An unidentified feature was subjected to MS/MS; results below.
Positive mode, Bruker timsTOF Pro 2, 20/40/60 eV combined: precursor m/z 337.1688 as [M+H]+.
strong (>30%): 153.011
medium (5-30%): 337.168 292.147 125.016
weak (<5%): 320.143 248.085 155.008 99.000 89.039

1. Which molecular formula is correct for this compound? C18H25ClN2O2
2. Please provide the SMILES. Cc1ccc(C(=O)N2CCCC(CC(C)(C)C(N)=O)C2)c(Cl)c1
